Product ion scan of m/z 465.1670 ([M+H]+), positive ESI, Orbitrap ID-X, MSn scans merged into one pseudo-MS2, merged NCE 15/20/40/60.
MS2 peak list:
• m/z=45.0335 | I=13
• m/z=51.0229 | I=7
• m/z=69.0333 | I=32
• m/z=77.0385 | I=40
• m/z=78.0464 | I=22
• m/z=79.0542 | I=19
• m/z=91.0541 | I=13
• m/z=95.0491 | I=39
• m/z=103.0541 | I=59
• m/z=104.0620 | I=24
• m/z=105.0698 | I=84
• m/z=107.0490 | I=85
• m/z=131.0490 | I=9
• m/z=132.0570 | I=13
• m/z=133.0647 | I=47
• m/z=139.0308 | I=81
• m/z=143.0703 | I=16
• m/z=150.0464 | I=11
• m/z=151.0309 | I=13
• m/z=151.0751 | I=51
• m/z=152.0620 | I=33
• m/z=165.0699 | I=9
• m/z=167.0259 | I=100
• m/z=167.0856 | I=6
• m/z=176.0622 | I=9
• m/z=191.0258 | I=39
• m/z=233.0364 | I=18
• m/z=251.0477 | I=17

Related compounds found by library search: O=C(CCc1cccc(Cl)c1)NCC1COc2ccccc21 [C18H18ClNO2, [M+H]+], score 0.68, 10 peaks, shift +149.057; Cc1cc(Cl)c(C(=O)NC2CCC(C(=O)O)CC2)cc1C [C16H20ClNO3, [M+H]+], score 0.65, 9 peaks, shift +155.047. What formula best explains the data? C24H29ClO7. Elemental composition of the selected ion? C24H30ClO7+. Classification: Benzenoids > Benzene and substituted derivatives. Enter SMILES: OCC1OC(c2ccc(Cl)c(Cc3ccc(OCCOC4CC4)cc3)c2)C(O)C(O)C1O. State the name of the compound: Bexagliflozin.
